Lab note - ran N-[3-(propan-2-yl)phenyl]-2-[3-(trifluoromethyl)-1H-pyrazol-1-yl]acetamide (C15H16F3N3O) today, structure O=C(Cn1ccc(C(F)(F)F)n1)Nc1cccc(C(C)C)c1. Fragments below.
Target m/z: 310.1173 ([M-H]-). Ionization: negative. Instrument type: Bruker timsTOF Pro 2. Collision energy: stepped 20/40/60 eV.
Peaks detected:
strong (>30%): 129.027 310.118
medium (5-30%): 135.018 149.033
weak (<5%): 82.009 89.014 109.020 134.097 175.013
Collision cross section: 195.9
